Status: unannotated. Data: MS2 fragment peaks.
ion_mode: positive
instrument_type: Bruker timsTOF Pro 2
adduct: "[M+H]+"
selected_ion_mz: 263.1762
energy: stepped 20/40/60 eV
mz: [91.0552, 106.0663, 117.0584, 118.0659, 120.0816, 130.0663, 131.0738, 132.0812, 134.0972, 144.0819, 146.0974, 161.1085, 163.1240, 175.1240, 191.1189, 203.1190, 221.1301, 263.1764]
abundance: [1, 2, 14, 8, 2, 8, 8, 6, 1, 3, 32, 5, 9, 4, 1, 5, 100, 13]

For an [M+H]+ ion, the uncharged species has mass 263.1762 - 1.0073 = 262.1689 Da.
Within 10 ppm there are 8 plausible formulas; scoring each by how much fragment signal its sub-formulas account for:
C8H22N8S +0.4 ppm, 48%
C15H22N2O2 +3.0 ppm, 100%
C13H27O3P -3.3 ppm, 0%
C10H23ClN6 +6.3 ppm, 51%
C8H19FN8O +8.9 ppm, 46%
The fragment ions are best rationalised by C15H22N2O2 (delta +3.0 ppm, RDBE 6).
MS2 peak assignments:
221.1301 C12H17N2O2+, loss of propene (C3H6)
163.1240 C10H15N2+, loss of C5H8O2
146.0974 C10H12N+, loss of C5H11NO2
118.0659 C8H8N+, loss of C7H15NO2
117.0584 C8H7N+, loss of C7H16NO2
Observed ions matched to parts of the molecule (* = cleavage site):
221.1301 *OCC(=O)N1CCC(c2ccccn2)CC1
163.1240 *N1CCC(c2ccccn2)CC1
146.0974 *CCC(CC*)c1ccccn1
Assigned: 2-(propan-2-yloxy)-1-[4-(pyridin-2-yl)piperidin-1-yl]ethan-1-one / C15H22N2O2 / CC(C)OCC(=O)N1CCC(c2ccccn2)CC1
Isomers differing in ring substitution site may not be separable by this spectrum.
